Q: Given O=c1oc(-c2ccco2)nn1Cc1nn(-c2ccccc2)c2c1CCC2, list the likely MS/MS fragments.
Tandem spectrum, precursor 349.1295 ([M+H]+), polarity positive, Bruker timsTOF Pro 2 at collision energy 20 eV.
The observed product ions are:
349.130 100 C19H17N4O3+
197.108 73 C13H13N2+
305.140 24 C18H17N4O+
277.145 6
212.119 4
